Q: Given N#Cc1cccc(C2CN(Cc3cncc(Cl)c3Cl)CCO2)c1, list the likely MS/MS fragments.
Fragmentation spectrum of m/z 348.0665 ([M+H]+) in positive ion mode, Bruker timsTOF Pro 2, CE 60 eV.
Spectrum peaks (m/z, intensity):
s (>30%): 159.9722 [C6H4Cl2N+]; 132.9613; 125.0034 [C9HO+]; 123.9955 [C6H3ClN+]
m (5-30%): 157.0766 [C10H9N2+]; 155.0610 [C10H7N2+]; 142.0534 [C9H6N2+]; 96.9846 [C5H2Cl+]; 72.9851
w (<5%): 140.0504 [C10H6N+]; 130.0660 [C9H8N+]; 128.0496 [C9H6N+]; 116.0494 [C8H6N+]; 106.9456; 103.0547 [C8H7+]; 99.0001; 90.0350 [C6H4N+]; 82.9463
Ion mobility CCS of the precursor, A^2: 185.4
